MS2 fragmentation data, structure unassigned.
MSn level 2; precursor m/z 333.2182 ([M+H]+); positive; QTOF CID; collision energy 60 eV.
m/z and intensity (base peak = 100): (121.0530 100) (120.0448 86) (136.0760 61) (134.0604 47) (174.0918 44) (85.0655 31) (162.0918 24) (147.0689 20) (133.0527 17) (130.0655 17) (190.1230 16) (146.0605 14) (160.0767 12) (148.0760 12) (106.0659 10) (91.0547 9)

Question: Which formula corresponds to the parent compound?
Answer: C19H28N2O3
Question: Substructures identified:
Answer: amide, methoxy, aniline nitrogen, benzene ring, piperidine
Question: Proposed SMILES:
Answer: C1(NC(=O)CC2CCCCO2)CCN(c2ccccc2OC)CC1
Question: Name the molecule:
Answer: N-[1-(2-methoxyphenyl)piperidin-4-yl]-2-(oxan-2-yl)acetamide
